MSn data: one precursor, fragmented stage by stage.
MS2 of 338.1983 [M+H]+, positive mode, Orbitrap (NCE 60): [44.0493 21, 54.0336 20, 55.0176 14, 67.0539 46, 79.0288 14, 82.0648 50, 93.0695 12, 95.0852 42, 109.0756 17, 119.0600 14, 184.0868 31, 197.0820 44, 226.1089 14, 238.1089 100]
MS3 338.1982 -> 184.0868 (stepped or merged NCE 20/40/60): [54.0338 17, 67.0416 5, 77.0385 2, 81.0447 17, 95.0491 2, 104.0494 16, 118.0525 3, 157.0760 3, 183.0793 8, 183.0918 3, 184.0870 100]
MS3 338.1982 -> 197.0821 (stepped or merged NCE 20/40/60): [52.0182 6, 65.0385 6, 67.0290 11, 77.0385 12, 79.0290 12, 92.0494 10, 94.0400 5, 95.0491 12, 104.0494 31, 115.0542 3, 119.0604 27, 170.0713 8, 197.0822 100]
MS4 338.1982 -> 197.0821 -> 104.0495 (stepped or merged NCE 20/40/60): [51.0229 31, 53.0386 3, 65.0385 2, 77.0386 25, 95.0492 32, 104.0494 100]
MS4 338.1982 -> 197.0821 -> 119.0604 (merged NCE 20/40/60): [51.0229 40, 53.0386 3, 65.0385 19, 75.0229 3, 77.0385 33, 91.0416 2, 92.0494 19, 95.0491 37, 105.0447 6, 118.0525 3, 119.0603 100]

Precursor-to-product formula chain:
C19H24N5O+ -(C8H15NO)-> C11H9N4+
- Empirical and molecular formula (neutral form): C19H23N5O
- SMILES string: CN(CC1CCCCC1O)c1ccc2nnc(-c3ccccc3)n2n1
